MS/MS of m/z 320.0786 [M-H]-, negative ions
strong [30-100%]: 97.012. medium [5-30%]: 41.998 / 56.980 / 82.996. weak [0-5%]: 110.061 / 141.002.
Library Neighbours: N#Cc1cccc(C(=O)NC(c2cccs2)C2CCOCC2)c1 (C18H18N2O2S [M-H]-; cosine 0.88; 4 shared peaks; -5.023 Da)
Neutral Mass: 321.0857
Candidate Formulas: C14H13F2N5S (-0.3 ppm), C16H19NO2S2 (+0.5 ppm), C9H17F2NO9 (-3.9 ppm); 34 CHNOPSFCl formulas within 5 ppm
Formula: C16H19NO2S2
Smiles: Cc1csc(C(=O)NC(c2cccs2)C2CCOCC2)c1
Name: 4-methyl-N-[(oxan-4-yl)(thiophen-2-yl)methyl]thiophene-2-carboxamide
Instrument: Orbitrap ID-X
Collision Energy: NCE 60
